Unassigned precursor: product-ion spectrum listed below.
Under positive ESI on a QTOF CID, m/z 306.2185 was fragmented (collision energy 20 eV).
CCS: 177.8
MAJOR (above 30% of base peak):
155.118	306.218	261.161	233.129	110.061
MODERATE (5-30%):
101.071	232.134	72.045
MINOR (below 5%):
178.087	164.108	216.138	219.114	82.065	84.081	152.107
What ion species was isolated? [M+H]+
What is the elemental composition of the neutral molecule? C17H27N3O2
Proposed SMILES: CCCOc1cccc(NC2CCN(C(=O)N(C)C)CC2)c1
